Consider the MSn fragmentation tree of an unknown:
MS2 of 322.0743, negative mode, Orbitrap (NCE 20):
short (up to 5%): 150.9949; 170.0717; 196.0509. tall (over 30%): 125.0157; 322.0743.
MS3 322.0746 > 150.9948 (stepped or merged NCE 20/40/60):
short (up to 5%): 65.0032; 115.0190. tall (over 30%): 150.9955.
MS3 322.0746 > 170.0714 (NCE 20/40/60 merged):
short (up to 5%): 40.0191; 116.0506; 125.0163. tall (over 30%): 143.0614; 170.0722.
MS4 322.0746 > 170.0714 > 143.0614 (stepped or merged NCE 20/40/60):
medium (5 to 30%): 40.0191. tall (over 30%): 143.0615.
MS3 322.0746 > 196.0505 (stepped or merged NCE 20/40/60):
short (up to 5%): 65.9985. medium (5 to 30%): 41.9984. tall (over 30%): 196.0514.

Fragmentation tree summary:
C18H13ClN3O- -(C10H9N3)-> C8H4ClO-
C18H13ClN3O- -(C8H5ClO)-> C10H8N3- -(CHN)-> C9H7N2-
C18H13ClN3O- -(C7H7Cl)-> C11H6N3O-
Question: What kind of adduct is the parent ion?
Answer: [M-H]-
Question: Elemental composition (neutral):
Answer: C18H14ClN3O
Question: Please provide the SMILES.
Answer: O=C(Cc1ccc(Cl)cc1)Nc1cnc(-c2ccccc2)nc1
